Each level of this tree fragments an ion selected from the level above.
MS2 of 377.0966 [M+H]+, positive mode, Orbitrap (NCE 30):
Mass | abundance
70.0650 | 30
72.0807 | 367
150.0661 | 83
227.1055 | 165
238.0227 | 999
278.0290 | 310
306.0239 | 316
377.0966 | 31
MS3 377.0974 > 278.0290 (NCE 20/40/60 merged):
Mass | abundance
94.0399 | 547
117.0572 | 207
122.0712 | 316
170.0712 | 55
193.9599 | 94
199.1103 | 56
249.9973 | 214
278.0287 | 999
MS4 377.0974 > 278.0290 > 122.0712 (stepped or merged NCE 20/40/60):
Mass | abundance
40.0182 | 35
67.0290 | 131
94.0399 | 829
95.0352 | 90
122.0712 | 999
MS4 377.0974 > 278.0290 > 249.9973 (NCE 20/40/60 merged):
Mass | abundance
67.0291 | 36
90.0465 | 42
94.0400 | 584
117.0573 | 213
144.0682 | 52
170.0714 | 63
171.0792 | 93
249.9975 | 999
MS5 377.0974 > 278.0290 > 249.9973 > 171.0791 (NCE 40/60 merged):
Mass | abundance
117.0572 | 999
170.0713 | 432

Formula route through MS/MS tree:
C17H22BrN4O+ -(C5H9NO)-> C12H13BrN3+ -(C6H5Br)-> C6H8N3+
C17H22BrN4O+ -(C5H9NO)-> C12H13BrN3+ -(C2H4)-> C10H9BrN3+
{"formula": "C17H21BrN4O", "smiles": "CCn1cc(NC(=O)C(c2ccc(Br)cc2)N2CCCC2)cn1"}
